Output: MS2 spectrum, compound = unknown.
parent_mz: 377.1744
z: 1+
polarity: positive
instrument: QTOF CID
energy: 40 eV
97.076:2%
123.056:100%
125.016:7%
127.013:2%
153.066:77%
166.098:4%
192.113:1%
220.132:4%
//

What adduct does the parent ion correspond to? [M+H]+. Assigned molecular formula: C19H25ClN4O2. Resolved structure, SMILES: COCc1nn(C)cc1C(=O)N1CCCN(Cc2ccc(Cl)cc2)CC1.
